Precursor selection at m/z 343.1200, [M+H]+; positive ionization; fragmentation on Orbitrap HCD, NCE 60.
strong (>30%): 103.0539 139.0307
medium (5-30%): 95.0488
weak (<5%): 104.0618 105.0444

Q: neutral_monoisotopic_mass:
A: 342.1135
Q: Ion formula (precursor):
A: C19H20ClN2O2+
Q: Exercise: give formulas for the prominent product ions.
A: 139.0307 C8H8Cl+, 104.0618 C8H8+, 103.0539 C8H7+
Q: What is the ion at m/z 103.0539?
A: C8H7+
Q: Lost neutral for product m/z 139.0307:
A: C11H12N2O2
Q: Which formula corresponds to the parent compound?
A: C19H19ClN2O2
Q: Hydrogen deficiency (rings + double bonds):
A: 11
Q: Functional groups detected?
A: imide; secondary amine; benzene ring; aryl chloride
Q: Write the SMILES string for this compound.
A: Cc1ccc(N2C(=O)CC(NCCc3ccc(Cl)cc3)C2=O)cc1
